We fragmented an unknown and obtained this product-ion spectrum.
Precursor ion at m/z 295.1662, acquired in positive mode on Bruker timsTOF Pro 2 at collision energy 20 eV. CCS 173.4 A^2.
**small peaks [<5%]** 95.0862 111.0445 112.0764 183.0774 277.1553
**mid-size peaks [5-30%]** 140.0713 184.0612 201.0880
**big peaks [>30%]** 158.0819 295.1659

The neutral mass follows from [M+H]+ as 295.1662 - 1.0073 = 294.1589 Da.
10 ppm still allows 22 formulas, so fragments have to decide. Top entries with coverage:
C8H22N8O2S +1.0 ppm, 100%
C15H22N2O4 +3.3 ppm, 100%
C8H19FN8O3 +8.5 ppm, 94%
Rather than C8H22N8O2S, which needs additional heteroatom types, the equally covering C15H22N2O4 is selected (+3.3 ppm, RDBE 6).
Breaking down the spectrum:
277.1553 C15H21N2O3+, loss of water (H2O)
201.0880 C8H13N2O4+, loss of C7H10
184.0612 C8H10NO4+, loss of C7H13N
158.0819 C7H12NO3+, loss of C8H11NO
140.0713 C7H10NO2+, loss of C8H13NO2
95.0862 C7H11+, loss of C8H12N2O4
Final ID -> O=C(NC1CC2(CCC2)C1)N1CC2COCC2(C(=O)O)C1 | C15H22N2O4
